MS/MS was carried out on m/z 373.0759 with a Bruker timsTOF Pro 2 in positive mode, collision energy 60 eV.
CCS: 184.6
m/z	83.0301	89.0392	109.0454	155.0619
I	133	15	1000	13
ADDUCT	[M+H]+
CANDIDATE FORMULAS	C19H14ClFN2O3 (+2.5 ppm), C19H16O6S (+5.0 ppm), C11H12N6O9 (+5.5 ppm); 172 CHNOPSFCl formulas within 10 ppm
FORMULA	C19H14ClFN2O3
NAME	(2-fluorophenyl)methyl 1-(4-chlorophenyl)-6-methyl-4-oxo-1,4-dihydropyridazine-3-carboxylate
SMILES	Cc1cc(=O)c(C(=O)OCc2ccccc2F)nn1-c1ccc(Cl)cc1
